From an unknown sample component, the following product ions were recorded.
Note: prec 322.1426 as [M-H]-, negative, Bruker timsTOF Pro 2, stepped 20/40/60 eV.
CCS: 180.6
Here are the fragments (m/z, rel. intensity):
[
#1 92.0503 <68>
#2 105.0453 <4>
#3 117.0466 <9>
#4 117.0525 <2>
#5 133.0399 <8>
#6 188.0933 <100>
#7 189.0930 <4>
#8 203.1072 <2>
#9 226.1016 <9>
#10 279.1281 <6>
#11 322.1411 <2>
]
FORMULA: C16H17N7O
SMILES: CC(NC(=O)NCc1ccncc1)c1nnnn1-c1ccccc1
